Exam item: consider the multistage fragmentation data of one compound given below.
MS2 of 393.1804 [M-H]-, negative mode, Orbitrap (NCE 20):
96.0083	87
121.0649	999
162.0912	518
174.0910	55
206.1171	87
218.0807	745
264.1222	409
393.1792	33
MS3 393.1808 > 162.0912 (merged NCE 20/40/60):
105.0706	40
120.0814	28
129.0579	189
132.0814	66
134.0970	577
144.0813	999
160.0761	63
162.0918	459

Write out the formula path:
C23H25N2O4- -(C13H13NO3)-> C10H12NO-
Identify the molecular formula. C23H26N2O4
Structure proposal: CCOC(=O)C(Cc1c[nH]c2ccccc12)NC(=O)COc1ccc(CC)cc1
